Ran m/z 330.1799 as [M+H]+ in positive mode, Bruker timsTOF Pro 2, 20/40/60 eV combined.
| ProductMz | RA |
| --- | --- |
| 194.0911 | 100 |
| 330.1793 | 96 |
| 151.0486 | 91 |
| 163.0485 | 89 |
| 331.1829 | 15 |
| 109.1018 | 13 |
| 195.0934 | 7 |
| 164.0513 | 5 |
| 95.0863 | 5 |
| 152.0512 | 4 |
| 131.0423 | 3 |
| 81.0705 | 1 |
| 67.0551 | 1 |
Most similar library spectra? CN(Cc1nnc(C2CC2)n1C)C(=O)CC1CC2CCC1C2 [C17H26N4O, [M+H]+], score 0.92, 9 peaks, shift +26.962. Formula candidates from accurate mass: C12H28ClN3O5 (+2.7 ppm), C16H22F3N3O (+3.4 ppm), C14H19N9O (+4.2 ppm); 33 CHNOPSFCl formulas within 10 ppm. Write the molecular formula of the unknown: C16H22F3N3O. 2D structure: CN(Cc1nccn1CC(F)(F)F)C(=O)CC1CC2CCC1C2.
